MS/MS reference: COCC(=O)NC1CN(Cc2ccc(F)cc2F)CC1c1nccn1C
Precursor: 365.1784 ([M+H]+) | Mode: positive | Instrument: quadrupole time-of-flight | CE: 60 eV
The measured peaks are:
80.0502,"3"
83.0610,"3" = C4H7N2+
95.0607,"2" = C5H7N2+
101.0201,"5"
106.0530,"6" = C6H6N2+
107.0297,"4" = C7H4F+
107.0604,"3" = C6H7N2+
109.0766,"5" = C6H9N2+
119.0608,"4" = C7H7N2+
120.0685,"4" = C7H8N2+
121.0765,"60" = C7H9N2+
127.0358,"100" = C7H5F2+
135.0921,"3" = C8H11N2+
136.0878,"3"
148.0875,"4" = C8H10N3+
Collision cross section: 185.1
